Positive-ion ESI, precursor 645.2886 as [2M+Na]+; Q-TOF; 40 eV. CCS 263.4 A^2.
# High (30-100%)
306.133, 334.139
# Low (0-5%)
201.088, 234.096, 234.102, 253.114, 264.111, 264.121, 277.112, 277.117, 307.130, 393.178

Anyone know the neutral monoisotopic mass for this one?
311.1495
Which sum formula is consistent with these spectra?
C15H17N7O
What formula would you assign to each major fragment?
334.139 C15H17N7NaO+
RDBE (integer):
11
Notes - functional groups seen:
amide; benzene ring; pyrazole
2D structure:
CC(C)c1cc(C(=O)NCc2nnn[nH]2)nn1-c1ccccc1
Identity:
1-phenyl-5-(propan-2-yl)-N-[(1H-1,2,3,4-tetrazol-5-yl)methyl]-1H-pyrazole-3-carboxamide
